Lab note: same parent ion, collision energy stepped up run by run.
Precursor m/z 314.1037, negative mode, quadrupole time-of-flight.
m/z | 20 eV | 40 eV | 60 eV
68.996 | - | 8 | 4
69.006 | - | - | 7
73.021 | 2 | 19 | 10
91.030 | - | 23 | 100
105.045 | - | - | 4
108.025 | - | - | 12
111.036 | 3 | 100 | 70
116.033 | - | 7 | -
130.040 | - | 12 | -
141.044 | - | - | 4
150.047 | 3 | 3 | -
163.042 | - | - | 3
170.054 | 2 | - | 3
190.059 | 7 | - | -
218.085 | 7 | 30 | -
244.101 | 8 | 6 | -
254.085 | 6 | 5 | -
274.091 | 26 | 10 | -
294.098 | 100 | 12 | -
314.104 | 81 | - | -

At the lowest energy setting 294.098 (C13H11F3N5-) is the base peak; at the highest, 91.030 (C5H3N2-) is.
Q: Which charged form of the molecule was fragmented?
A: [M-H]-
Q: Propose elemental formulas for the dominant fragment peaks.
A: 294.098 C13H11F3N5-, 274.091 C13H10F2N5-, 218.085 C10H9FN5-, 130.040 C7H4N3-, 111.036 C5H4FN2-, 108.025 C6H3FN-, 91.030 C5H3N2-
Q: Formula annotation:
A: C13H13F4N5
Q: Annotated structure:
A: Fc1cccc(NCc2nnc3n2CC(C(F)(F)F)CC3)n1
